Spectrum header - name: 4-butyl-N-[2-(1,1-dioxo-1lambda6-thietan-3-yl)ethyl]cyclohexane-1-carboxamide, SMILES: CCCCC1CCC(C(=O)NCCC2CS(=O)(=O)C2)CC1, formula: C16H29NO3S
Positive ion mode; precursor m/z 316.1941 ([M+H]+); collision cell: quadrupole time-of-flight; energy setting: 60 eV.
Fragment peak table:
mz: [67.0554, 69.0708, 79.0558, 81.0713, 82.0664, 83.0862, 84.0818, 91.0544, 95.0860, 97.1020, 110.0977, 112.0758, 133.0316, 140.1080]
y: [4, 25, 6, 9, 5, 100, 28, 3, 2, 23, 5, 4, 3, 3]
Ion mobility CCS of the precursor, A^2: 183.2
